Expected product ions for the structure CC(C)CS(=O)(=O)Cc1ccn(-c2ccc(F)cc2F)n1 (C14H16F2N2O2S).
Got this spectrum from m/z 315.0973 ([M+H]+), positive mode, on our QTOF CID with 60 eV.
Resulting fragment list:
over 30%: 153.039 140.032 166.047 113.021 126.032. 5 to 30%: 146.041 193.058 120.025 152.032 164.036 173.052 141.031 148.031 139.036 119.030 100.020 125.020. up to 5%: 133.033 192.049 99.024.
Collision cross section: 168.9
